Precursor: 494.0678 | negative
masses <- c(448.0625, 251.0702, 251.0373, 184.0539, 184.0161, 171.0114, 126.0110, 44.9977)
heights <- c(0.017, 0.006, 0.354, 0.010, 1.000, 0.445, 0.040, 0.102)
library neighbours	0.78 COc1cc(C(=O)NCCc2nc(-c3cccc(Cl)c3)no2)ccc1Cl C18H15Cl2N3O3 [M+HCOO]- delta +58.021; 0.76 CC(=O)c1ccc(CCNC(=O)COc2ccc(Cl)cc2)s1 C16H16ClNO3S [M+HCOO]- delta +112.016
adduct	[M+HCOO]-
candidate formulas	C21H20ClNO6S (-0.9 ppm), C18H14F3N7S2 (-1.8 ppm), C28H13F2NOS (+2.2 ppm), C20H9F6N5O (-3.4 ppm); 164 CHNOPSFCl formulas within 5 ppm
formula	C21H20ClNO6S
smiles	COc1ccc(S(=O)(=O)C(CNC(=O)COc2ccc(Cl)cc2)c2ccco2)cc1
instrument	Orbitrap ID-X
collision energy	NCE 20
